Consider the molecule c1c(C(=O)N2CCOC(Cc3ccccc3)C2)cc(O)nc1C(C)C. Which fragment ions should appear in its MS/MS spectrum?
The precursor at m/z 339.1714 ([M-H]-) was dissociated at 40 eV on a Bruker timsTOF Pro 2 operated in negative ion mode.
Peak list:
m/z | RelativeIntensity | ion
108.0831 | 5 | C7H10N-
135.0693 | 3 | C8H9NO-
136.0772 | 100 | C8H10NO-
149.0829 | 2 | 
180.0663 | 29 | 
205.0968 | 5 | C11H13N2O2-
205.1010 | 3 | 
339.1723 | 60 | C20H23N2O3-
